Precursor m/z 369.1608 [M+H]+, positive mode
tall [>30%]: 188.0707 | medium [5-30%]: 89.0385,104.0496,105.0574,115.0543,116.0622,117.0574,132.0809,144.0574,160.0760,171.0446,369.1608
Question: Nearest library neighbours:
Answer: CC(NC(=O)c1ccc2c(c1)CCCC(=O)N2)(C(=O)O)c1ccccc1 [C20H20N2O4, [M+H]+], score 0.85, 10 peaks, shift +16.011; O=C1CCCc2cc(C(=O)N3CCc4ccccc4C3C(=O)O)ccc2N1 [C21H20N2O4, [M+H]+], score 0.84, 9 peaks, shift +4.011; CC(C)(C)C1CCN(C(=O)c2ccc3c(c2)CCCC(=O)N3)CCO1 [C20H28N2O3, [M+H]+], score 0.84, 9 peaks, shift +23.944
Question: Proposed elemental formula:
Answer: C21H21FN2O3
Question: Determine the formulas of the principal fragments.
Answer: 188.0707 C11H10NO2+, 117.0574 C8H7N+, 116.0622 C9H8+, 115.0543 C9H7+, 105.0574 C7H7N+
Question: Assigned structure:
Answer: c12cc(C(=O)N3CCOC(c4ccc(F)cc4)C3)ccc1NC(=O)CCC2
Question: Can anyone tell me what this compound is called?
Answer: 7-[2-(4-fluorophenyl)morpholine-4-carbonyl]-2,3,4,5-tetrahydro-1H-1-benzazepin-2-one
Question: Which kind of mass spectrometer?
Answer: Orbitrap ID-X, MSn scans merged into one pseudo-MS2
Question: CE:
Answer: NCE 20/30/40/60 merged
